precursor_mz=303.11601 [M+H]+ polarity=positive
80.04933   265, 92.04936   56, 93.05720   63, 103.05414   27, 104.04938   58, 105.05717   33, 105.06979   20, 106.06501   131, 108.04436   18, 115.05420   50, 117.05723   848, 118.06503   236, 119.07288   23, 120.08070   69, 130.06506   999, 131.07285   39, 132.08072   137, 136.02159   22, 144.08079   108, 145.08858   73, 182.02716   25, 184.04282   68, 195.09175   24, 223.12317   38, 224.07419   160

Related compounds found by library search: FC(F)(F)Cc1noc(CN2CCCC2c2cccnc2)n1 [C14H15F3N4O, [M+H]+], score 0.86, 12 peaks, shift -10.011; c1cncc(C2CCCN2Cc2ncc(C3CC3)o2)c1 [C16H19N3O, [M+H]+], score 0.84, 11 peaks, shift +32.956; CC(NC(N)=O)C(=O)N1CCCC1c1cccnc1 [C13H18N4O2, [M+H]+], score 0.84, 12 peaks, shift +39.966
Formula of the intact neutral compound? C16H18N2O2S
Label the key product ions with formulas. 130.06506 C9H8N+; 117.05723 C8H7N+; 80.04933 C5H6N+
Suggested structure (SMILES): CS(=O)(=O)c1ccccc1N1CCCC1c1cccnc1
Instrument: Orbitrap ID-X
CE: NCE 60
